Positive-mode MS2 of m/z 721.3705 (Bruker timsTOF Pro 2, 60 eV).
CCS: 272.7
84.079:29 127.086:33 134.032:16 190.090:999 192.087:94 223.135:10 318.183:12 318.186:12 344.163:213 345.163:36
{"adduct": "[2M+H]+", "formula": "C15H28N4O4S", "precursor_ion": "C30H57N8O8S2+", "diagnostic_ions": "84.079 = tetrahydropyridinium (piperidine type)", "smiles": "CCCCC(C(=O)N1CCC(NC(N)=O)CC1)N1CCCS1(=O)=O"}
